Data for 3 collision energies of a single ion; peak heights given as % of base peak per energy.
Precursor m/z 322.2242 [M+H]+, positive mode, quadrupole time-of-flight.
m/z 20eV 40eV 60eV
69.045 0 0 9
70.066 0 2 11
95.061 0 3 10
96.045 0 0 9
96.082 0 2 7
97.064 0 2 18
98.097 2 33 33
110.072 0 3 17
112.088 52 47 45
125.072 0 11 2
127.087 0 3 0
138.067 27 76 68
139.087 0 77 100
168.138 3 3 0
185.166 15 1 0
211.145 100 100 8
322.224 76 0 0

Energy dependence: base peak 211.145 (C11H19N2O2+) at low CE -> 139.087 (C7H11N2O+) at high CE.
1. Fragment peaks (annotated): 211.145 C11H19N2O2+, 185.166 C10H21N2O+, 139.087 C7H11N2O+, 138.067 C6H8N3O+, 125.072 C6H9N2O+, 112.088 C5H10N3+, 110.072 C5H8N3+, 98.097 C6H12N+
2. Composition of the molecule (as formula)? C16H27N5O2
3. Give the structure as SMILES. Cc1cc(NC(=O)NC2CCN(CC3CCOC3)CC2)n(C)n1
